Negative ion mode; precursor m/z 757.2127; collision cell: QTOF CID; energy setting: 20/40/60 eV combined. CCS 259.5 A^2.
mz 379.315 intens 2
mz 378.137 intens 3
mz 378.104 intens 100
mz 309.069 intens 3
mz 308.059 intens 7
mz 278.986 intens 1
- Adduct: [2M-H]-
- What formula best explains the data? C19H17N5O2S
